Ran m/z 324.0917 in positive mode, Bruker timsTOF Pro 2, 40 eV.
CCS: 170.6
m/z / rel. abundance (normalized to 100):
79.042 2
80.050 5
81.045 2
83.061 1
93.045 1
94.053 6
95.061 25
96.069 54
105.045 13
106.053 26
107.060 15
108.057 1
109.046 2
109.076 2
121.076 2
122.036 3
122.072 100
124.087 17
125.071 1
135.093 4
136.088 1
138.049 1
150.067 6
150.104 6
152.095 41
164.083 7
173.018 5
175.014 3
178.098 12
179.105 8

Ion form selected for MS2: [M+H]+. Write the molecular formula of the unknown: C15H15ClFN3O2. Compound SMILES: CC(Oc1ccc(F)cc1Cl)C(=O)N1CCc2[nH]ncc2C1.
